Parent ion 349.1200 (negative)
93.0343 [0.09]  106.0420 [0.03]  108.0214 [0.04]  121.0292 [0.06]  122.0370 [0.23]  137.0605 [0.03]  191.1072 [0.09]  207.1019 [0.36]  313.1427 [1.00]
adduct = [M+Cl]-
candidate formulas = C12H19FN6O3 (+1.1 ppm), C9H20F2N6O4 (-2.6 ppm), C19H22O4 (-3.9 ppm), C17H21F3O2 (+3.9 ppm), C15H18N6O2 (+4.7 ppm); 18 CHNOPSFCl formulas within 5 ppm
formula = C19H22O4
neutral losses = ClH (hydrogen chloride) to 313.1427
groups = ketone; phenol; benzene ring
smiles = O=C(CCCCc1ccc(O)cc1)CCc1ccc(O)c(O)c1
instrument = Orbitrap ID-X
collision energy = NCE 15/20/60 merged
